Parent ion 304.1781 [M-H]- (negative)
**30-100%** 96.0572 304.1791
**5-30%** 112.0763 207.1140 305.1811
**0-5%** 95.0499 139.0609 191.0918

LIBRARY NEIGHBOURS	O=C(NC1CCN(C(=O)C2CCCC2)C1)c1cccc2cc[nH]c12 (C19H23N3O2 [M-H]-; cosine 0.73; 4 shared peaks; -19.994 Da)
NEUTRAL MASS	305.1852
CANDIDATE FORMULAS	C15H23N5O2 (+0.7 ppm), C10H24ClN9 (+3.5 ppm), C10H23F4N5O (+4.9 ppm), C14H27NO6 (+5.0 ppm), C15H28FNO2S (+9.5 ppm); 10 CHNOPSFCl formulas within 10 ppm
FORMULA	C15H23N5O2
FRAGMENTS	207.1140 C11H15N2O2-; 139.0609 C5H7N4O-; 112.0763 C6H10NO-; 96.0572 C4H6N3-
SMILES	Cc1n[nH]c(CC(=O)NC2CC(NC(=O)C3CCCC3)C2)n1
INSTRUMENT	Bruker timsTOF Pro 2
COLLISION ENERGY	stepped 20/40/60 eV
CCS	174.8
